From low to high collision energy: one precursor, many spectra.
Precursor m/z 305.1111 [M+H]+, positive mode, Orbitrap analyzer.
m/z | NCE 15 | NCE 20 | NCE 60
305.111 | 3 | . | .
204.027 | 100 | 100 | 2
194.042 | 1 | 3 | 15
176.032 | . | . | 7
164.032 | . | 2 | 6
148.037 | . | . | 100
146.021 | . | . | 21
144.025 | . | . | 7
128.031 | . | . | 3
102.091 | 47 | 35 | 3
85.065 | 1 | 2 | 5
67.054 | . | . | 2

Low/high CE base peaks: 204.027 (C8H5F3NO2+) / 148.037 (C6H5F3N+).
{"fragments": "204.027 C8H5F3NO2+; 148.037 C6H5F3N+; 146.021 C6H3F3N+; 102.091 C5H12NO+", "formula": "C13H15F3N2O3", "smiles": "O=C(Cn1cccc(C(F)(F)F)c1=O)NCC1CCCO1"}
